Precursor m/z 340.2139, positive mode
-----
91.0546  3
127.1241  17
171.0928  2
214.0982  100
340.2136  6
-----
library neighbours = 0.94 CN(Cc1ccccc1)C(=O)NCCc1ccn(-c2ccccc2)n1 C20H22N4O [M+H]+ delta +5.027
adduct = [M+H]+
candidate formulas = C19H25N5O (+2.1 ppm), C15H30FNO6 (+2.7 ppm), C14H31FN3O3P (-6.1 ppm), C16H29N5OS (-7.8 ppm); 21 CHNOPSFCl formulas within 10 ppm
formula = C19H25N5O
fragments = 214.0982 C12H12N3O+; 127.1241 C7H15N2+; 91.0546 C7H7+
smiles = O=C(NCc1nccn1Cc1ccccc1)N1CCN(C2CC2)CC1
instrument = Bruker timsTOF Pro 2
collision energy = 20 eV
ccs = 188.0
